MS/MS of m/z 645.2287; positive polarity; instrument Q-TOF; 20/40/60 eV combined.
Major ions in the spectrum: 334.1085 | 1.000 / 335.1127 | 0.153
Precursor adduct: [2M+Na]+. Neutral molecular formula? C16H14FN5O.
